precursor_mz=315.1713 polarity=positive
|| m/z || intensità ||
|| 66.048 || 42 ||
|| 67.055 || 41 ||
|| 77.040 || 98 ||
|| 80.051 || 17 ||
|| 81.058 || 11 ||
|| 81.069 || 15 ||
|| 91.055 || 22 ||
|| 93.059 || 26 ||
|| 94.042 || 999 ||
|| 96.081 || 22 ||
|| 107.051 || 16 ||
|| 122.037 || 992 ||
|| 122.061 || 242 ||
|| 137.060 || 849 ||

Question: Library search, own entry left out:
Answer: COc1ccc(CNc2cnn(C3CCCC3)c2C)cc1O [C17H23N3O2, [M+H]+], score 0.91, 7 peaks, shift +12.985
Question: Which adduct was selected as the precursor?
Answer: [M+H]+
Question: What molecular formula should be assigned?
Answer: C18H22N2O3
Question: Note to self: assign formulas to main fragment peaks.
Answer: 137.060 C8H9O2+; 122.061 C7H8NO+; 122.037 C7H6O2+; 94.042 C6H6O+; 77.040 C6H5+; 67.055 C5H7+; 66.048 C5H6+
Question: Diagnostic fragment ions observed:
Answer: 91.055 = benzyl/tropylium; 77.040 = phenyl
Question: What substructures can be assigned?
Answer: amide; phenol; methoxy; benzene ring
Question: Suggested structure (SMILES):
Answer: COc1cc(CN(C(=O)c2[nH]c(C)cc2C)C2CC2)ccc1O
Question: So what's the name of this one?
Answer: N-cyclopropyl-N-[(4-hydroxy-3-methoxyphenyl)methyl]-3,5-dimethyl-1H-pyrrole-2-carboxamide
Question: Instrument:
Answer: Bruker timsTOF Pro 2
Question: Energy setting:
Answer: 60 eV
Question: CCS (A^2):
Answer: 246.3
